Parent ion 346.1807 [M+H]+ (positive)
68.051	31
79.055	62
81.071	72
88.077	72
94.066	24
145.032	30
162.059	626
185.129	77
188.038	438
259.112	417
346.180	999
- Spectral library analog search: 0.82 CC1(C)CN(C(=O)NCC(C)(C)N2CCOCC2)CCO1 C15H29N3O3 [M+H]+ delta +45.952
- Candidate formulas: C15H27N3O4S (+3.5 ppm), C13H24FN7OS (-3.7 ppm), C16H20FN7O (+6.0 ppm), C20H27NO2S (-8.2 ppm), C12H29ClFN5OS (-9.0 ppm); 46 CHNOPSFCl formulas within 10 ppm
- Which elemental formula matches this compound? C15H27N3O4S
- Best-matching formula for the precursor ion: C15H28N3O4S+
- Formula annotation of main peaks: 259.112 C11H19N2O3S+, 188.038 C7H10NO3S+, 185.129 C9H17N2O2+, 162.059 C6H12NO2S+, 81.071 C6H9+
- Canonical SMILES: CC(C)(CNC(=O)N1CC2CCS(=O)(=O)C2C1)N1CCOCC1
- Which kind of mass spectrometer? Bruker timsTOF Pro 2
- CE: stepped 20/40/60 eV
